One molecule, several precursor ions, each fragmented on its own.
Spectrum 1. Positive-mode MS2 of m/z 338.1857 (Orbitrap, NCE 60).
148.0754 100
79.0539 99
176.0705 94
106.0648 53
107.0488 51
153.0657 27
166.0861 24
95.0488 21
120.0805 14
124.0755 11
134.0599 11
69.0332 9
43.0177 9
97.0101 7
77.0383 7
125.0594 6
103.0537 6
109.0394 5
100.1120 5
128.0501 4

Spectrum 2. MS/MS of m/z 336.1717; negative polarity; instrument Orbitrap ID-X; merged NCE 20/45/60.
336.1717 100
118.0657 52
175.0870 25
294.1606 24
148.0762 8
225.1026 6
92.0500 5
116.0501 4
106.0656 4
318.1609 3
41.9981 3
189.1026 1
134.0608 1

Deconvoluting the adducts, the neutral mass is 337.1784 from 338.1857 as [M+H]+, 337.1790 from 336.1717 as [M-H]-.
FORMULA	C20H23N3O2
FRAGMENTS	from the [M-H]- precursor, 294.1606 C18H20N3O-; 225.1026 C14H13N2O-; 175.0870 C10H11N2O-; 148.0762 C9H10NO-; 118.0657 C8H8N-
SMILES	CC(=O)Nc1cc(C(=O)N2CCN(c3ccccc3)CC2)ccc1C
